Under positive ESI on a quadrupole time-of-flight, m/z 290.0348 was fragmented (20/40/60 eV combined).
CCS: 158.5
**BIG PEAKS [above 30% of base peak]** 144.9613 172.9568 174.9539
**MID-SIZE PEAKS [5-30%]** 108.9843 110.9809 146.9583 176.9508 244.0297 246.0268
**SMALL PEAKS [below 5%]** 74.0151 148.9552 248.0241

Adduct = [M+H]+
Formula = C12H13Cl2NO3
Name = (2S)-2-[(2,4-dichlorophenyl)formamido]-3-methylbutanoic acid
Smiles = CC(C)C(NC(=O)c1ccc(Cl)cc1Cl)C(=O)O
